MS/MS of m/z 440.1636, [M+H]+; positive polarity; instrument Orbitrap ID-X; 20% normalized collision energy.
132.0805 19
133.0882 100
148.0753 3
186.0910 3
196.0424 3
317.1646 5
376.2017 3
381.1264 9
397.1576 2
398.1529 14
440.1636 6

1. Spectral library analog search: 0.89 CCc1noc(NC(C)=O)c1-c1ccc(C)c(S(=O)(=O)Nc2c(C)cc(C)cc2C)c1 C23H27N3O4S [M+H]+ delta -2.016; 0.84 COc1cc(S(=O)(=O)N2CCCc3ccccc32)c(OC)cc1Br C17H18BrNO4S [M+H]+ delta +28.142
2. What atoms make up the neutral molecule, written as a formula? C23H25N3O4S
3. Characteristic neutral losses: C2H2O (ketene) to 398.1529
4. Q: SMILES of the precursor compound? CCc1noc(NC(C)=O)c1-c1ccc(C)c(S(=O)(=O)N2CCCc3ccccc32)c1
5. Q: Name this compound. N-{3-ETHYL-4-[4-METHYL-3-(1,2,3,4-TETRAHYDROQUINOLINE-1-SULFONYL)PHENYL]-1,2-OXAZOL-5-YL}ACETAMIDE
